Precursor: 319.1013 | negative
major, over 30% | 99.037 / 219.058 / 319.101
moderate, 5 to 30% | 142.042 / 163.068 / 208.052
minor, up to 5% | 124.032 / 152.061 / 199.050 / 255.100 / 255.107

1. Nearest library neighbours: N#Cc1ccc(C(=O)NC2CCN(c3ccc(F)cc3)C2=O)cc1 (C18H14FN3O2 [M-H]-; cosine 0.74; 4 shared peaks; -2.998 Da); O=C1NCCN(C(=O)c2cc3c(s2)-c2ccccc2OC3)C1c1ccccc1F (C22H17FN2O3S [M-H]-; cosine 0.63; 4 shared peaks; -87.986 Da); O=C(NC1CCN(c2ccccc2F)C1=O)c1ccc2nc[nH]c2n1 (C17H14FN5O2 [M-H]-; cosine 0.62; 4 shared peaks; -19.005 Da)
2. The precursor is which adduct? [M-H]-
3. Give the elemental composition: C15H14F2N4O2
4. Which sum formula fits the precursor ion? C15H13F2N4O2-
5. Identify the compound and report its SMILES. c1(F)ccccc1N1CCC(NC(=O)c2n[nH]c(C)c2F)C1=O
6. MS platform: Bruker timsTOF Pro 2
7. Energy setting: 20 eV
8. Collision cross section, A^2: 178.0
